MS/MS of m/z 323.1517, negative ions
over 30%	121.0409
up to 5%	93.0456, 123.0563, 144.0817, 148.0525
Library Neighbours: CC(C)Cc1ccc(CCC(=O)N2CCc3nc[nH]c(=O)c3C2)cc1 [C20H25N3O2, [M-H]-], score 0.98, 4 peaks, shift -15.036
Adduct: [M-H]-
Neutral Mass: 324.1586
Candidate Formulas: C9H22FN8O2P (+0.7 ppm), C18H20N4O2 (+1.1 ppm), C10H21FN6O5 (+10.0 ppm); 34 CHNOPSFCl formulas within 10 ppm
Formula: C18H20N4O2
Smiles: CN1CC(C(=O)N2CCc3nc[nH]c(=O)c3C2)Cc2ccccc21
Instrument: Bruker timsTOF Pro 2
Collision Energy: 60 eV
Ccs: 178.3
